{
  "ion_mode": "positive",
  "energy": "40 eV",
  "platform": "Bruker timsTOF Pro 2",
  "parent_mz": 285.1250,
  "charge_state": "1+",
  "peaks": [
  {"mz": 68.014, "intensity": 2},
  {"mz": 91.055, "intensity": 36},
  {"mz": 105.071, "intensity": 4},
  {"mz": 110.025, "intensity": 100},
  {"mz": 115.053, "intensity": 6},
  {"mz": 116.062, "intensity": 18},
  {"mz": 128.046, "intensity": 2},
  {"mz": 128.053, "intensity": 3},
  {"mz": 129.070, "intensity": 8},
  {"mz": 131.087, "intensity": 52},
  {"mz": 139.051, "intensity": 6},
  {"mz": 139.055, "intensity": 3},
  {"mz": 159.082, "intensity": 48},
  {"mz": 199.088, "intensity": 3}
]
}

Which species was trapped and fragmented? [M+H-H2O]+
What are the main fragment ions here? 159.082 C11H11O+, 131.087 C10H11+, 116.062 C9H8+, 110.025 C5H4NO2+, 91.055 C7H7+
Candidate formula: C16H18N2O4
Putative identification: 3-[(5-methyl-1,3-oxazol-4-yl)formamido]-2-[(2-methylphenyl)methyl]propanoic acid
Annotated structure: Cc1ccccc1CC(CNC(=O)c1ncoc1C)C(=O)O
